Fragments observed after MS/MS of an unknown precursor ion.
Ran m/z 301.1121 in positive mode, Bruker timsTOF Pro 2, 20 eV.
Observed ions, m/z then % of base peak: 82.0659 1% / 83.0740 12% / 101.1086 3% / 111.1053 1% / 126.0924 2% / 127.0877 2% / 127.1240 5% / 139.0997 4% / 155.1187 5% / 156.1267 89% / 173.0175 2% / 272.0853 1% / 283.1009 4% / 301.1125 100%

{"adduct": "[M+H]+", "neutral_mass": "300.1041", "precursor_ion": "C14H19ClFN2O2+", "fragments": "156.1267 C8H16N2O+, 127.1240 C7H15N2+, 83.0740 C5H9N+", "formula": "C14H18ClFN2O2", "rdbe": "6", "groups": "amide; primary amine; benzene ring; pyrrolidine; aryl fluoride; aryl chloride", "smiles": "CC(Oc1ccc(F)cc1Cl)C(=O)N1CCC(CN)C1"}
